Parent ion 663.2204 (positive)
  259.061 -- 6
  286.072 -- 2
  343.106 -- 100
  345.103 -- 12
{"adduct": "[2M+Na]+", "formula": "C14H17ClN6O", "instrument": "Bruker timsTOF Pro 2", "collision_energy": "stepped 20/40/60 eV", "ccs": "244.8"}
